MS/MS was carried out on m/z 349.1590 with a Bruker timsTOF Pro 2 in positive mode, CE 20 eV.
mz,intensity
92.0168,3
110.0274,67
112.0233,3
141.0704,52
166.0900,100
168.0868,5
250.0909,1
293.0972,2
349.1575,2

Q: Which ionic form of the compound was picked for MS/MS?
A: [M+H]+
Q: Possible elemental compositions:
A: C26H20O (+0.9 ppm), C18H24N2O3S (+2.8 ppm), C16H26F2N2S2 (+3.4 ppm), C16H21FN6S (-4.4 ppm), C11H24F3N4O3P (-6.0 ppm); 66 CHNOPSFCl formulas within 10 ppm
Q: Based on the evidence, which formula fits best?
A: C18H24N2O3S
Q: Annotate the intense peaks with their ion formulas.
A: 166.0900 C6H16NO2S+; 141.0704 C11H9+; 110.0274 C2H8NO2S+; 92.0168 C2H6NOS+
Q: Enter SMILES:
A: CC(C)(C)S(=O)(=O)CCNC(=O)NCc1ccc2ccccc2c1
